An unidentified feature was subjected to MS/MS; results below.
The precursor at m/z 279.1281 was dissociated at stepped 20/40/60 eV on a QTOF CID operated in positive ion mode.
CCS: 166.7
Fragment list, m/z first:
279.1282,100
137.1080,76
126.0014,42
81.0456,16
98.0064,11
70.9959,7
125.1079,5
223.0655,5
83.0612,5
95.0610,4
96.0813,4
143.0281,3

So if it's [M+H]+, the molecule itself is 279.1281 - 1.0073 = 278.1208 Da.
Taking C13H18N4OS from the 21 candidates at 10 ppm (+2.5 ppm error, RDBE 7).
Going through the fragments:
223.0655 C9H11N4OS+, loss of butene (C4H8)
137.1080 C8H13N2+, loss of C5H6N2OS
126.0014 C5H4NOS+, loss of C8H15N3
125.1079 C7H13N2+, loss of C6H6N2OS
98.0064 C4H4NS+, loss of C9H15N3O
95.0610 C5H7N2+, loss of C8H12N2OS
83.0612 C4H7N2+, loss of C9H12N2OS
81.0456 C4H5N2+, loss of C9H14N2OS
Which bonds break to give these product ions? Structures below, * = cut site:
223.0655 *n1ccnc1CNC(=O)c1scnc1C
137.1080 *Cc1nccn1CC(C)C
126.0014 *C(=O)c1scnc1C
125.1079 *c1nccn1CC(C)C
Verdict: Cc1ncsc1C(=O)NCc1nccn1CC(C)C (formula C13H18N4OS).
